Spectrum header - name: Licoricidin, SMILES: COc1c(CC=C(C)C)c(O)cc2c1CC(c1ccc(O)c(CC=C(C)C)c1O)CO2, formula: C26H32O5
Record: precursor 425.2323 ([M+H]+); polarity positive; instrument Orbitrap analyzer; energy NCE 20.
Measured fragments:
369.1696 (100, C22H25O5+), 221.1172 (79, C13H17O3+), 191.1065 (76, C12H15O2+), 313.1072 (52, C18H17O5+), 301.1073 (45, C17H17O5+), 153.0542 (36, C8H9O3+), 167.0701 (22, C9H11O3+), 357.1696 (21, C21H25O5+), 189.0907 (19, C12H13O2+), 69.0695 (18, C5H9+), 165.0541 (14, C9H9O3+), 299.0919 (11, C17H15O5+), 425.2333 (7, C26H33O5+)
